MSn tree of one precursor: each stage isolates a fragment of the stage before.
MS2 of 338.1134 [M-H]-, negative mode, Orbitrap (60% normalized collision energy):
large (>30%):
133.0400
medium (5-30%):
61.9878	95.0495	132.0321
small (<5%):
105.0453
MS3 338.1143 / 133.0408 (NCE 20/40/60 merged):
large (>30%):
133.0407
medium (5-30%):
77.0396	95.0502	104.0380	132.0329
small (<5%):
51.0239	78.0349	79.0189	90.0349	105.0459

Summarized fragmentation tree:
C18H16N3O4-, minus C11H11NO3 gives C7H5N2O-
Formula: C18H17N3O4
Smiles: COC(=O)c1ccc(C(=O)NCCn2cc(-c3ccco3)cn2)cc1
